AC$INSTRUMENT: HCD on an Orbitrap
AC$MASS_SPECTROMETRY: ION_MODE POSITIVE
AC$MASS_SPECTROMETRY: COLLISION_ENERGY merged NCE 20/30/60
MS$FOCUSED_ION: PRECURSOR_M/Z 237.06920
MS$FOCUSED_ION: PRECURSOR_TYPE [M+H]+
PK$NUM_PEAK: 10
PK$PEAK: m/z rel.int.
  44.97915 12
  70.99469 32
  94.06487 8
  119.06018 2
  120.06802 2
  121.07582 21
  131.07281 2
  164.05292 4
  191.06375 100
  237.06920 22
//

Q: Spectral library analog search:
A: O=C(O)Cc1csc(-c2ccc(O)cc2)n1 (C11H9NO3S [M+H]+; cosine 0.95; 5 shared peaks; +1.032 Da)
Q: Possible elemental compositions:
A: C11H12N2O2S (-0.1 ppm), C10H14ClFO3 (+1.6 ppm), C6H13ClN6S (+3.5 ppm); 10 CHNOPSFCl formulas within 5 ppm
Q: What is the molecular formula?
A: C11H12N2O2S
Q: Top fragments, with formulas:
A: 191.06375 C10H11N2S+, 94.06487 C6H8N+
Q: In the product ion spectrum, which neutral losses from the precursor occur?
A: CH2O2 (formic acid (or H2O + CO)) to 191.06375
Q: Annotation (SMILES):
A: Cc1ccc(C)n1-c1nc(CC(=O)O)cs1
